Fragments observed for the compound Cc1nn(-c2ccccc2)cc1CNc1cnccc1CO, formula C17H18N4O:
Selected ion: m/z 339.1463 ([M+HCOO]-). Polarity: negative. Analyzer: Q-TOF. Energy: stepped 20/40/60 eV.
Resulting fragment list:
93.0450 3 C5H5N2-
116.0505 17
141.0455 3 C9H5N2-
157.0765 39 C10H9N2-
263.1285 25 C16H15N4-
291.1246 12
293.1404 100 C17H17N4O-
